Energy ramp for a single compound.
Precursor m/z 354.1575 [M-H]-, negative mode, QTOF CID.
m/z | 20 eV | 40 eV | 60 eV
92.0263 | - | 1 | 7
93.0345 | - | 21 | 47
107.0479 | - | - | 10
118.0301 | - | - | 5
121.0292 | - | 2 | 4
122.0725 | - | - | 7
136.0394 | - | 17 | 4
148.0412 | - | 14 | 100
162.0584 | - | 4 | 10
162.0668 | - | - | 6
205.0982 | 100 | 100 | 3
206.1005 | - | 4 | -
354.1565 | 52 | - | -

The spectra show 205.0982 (C11H13N2O2-) as the strongest signal at low energy, with 148.0412 (C8H6NO2-) taking its place at high energy.
Q: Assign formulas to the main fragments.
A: 205.0982 C11H13N2O2-, 148.0412 C8H6NO2-, 136.0394 C7H6NO2-, 93.0345 C6H5O-
Q: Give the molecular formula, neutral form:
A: C18H21N5O3
Q: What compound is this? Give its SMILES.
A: CCc1ncc(NC(=O)N2CCN(C(=O)c3cccc(O)c3)CC2)cn1
